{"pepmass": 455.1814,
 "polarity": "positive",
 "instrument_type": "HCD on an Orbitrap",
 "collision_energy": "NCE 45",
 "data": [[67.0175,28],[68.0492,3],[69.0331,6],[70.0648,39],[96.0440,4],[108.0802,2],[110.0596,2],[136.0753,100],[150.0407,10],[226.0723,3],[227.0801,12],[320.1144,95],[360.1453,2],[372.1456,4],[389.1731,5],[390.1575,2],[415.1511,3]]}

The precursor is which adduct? [M+H]+
Calculated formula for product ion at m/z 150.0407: C5H4N5O+
Loss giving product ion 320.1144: C8H9NO
What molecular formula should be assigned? C25H22N6O3
How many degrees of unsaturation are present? 18
Please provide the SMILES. CC#CC(=O)N1CCC(n2c(=O)n(-c3ccc(Oc4ccccc4)cc3)c3c(N)ncnc32)C1
Which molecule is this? Tirabrutinib
